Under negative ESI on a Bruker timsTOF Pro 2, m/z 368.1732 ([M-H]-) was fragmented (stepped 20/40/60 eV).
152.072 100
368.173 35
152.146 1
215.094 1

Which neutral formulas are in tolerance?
C19H23N5O3 (+1.0 ppm), C14H21F2N9O (-8.8 ppm), C17H30F3NS2 (+8.9 ppm); 52 CHNOPSFCl formulas within 10 ppm
Predicted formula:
C19H23N5O3
MS2 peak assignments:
152.072 C8H10NO2-
Resolved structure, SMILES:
n1cc(NC(=O)CCN2C(=O)C3CCCCC3C2=O)cc2c(C)nn(C)c12
